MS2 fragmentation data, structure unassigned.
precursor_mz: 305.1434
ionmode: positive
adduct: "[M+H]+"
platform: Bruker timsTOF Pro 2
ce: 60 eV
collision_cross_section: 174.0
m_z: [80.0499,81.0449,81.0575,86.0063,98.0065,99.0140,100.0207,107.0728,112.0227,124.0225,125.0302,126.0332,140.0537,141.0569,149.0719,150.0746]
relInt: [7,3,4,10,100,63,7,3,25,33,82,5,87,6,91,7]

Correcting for [M+H]+, the parent compound comes out at 305.1434 - 1.0073 = 304.1361 Da.
The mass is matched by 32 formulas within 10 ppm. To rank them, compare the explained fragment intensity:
C12H21FN4O2S -2.6 ppm, 96%
C15H20N4OS +1.1 ppm, 95%
C13H25N2O2PS -4.3 ppm, 95%
Parsimony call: C15H20N4OS (+1.1 ppm, RDBE 8) beats C12H21FN4O2S, which covers the fragments equally but needs more heteroatom kinds.
Taking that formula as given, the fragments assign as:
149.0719 C8H9N2O+, loss of C7H12N2S
140.0537 C7H10NS+, loss of C8H11N3O
125.0302 C6H7NS+, loss of C9H14N3O
124.0225 C6H6NS+, loss of C9H15N3O
112.0227 C5H6NS+, loss of C10H15N3O
86.0063 C3H4NS+, loss of C12H17N3O
80.0499 C5H6N+, loss of C10H15N3OS
Substructure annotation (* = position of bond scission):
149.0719 *C(=O)c1cc(C2CC2)n(C)n1
140.0537 *C(C)(CC)c1nccs1
112.0227 *C(*)(C)c1nccs1
86.0063 *c1nccs1
Pretty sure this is 5-cyclopropyl-1-methyl-N-[2-(1,3-thiazol-2-yl)butan-2-yl]-1H-pyrazole-3-carboxamide, C15H20N4OS, SMILES CCC(C)(NC(=O)c1cc(C2CC2)n(C)n1)c1nccs1.
